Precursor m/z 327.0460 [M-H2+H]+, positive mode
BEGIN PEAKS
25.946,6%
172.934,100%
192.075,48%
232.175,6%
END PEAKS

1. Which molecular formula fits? C12H17BrN4O2
2. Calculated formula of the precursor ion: C12H16BrN4O2+
3. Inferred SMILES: CCn1ncc(Br)c1C(=O)NC1CCC(=O)N(C)C1
4. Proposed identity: 4-bromo-1-ethyl-N-(1-methyl-6-oxopiperidin-3-yl)-1H-pyrazole-5-carboxamide
5. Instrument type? Bruker timsTOF Pro 2
6. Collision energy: 40 eV
7. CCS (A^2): 160.8
